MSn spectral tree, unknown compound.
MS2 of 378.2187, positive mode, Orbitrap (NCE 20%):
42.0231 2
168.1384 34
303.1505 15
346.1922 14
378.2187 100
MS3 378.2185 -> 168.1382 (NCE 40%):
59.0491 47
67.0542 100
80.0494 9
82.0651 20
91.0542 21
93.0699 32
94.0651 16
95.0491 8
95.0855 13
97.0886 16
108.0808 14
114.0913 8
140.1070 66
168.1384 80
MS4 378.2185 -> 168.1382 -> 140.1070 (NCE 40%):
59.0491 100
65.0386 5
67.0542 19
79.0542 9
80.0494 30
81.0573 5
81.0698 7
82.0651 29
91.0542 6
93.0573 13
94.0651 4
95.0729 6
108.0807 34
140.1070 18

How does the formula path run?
C20H29FN3O3+ -(C10H11FN2O2)-> C10H18NO+ -(C2H4)-> C8H14NO+
Adduct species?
[M+H]+
What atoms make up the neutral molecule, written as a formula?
C20H28FN3O3
Write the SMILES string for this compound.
COCCN1C2CCC1CC(N(C)C(=O)c1ccc(NC(C)=O)c(F)c1)C2
